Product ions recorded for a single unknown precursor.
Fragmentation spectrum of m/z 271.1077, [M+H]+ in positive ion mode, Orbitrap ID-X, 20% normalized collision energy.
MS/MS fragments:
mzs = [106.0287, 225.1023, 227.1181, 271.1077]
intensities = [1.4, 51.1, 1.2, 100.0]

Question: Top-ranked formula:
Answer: C15H14N2O3
Question: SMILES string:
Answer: O=C(NC(Cc1ccccc1)C(=O)O)c1cccnc1
Question: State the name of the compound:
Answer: 3-phenyl-2-[(pyridin-3-yl)formamido]propanoic acid
